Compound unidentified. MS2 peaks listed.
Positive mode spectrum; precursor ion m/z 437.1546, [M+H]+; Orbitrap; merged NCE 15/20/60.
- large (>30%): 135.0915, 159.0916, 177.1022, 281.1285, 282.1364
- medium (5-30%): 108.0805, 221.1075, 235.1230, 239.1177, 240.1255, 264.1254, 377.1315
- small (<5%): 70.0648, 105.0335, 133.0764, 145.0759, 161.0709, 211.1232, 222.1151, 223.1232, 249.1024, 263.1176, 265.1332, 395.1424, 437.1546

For [M+H]+ the neutral molecule weighs 437.1546 - 1.0073 = 436.1473.
Formula: C24H24N2O4S, +3.8 ppm, RDBE 14 (one of 112 candidates at 5 ppm).
What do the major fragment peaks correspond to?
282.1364 C17H18N2O2+, loss of C7H7O2S
281.1285 C17H17N2O2+, loss of C7H8O2S
177.1022 C10H13N2O+, loss of C14H12O3S
159.0916 C10H11N2+, loss of C14H14O4S
135.0915 C8H11N2+, loss of C16H14O4S
For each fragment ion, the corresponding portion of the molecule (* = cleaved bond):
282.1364 *N(CC(=O)c1ccccc1)c1cc(C)ccc1NC(C)=O
281.1285 *N(CC(=O)c1ccccc1)c1cc(C)ccc1NC(C)=O
177.1022 *CN(*)c1cc(C)ccc1NC(C)=O
These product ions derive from CC(=O)Nc1ccc(C)cc1N(CC(=O)c1ccccc1)S(=O)(=O)c1ccc(C)cc1, molecular formula C24H24N2O4S.
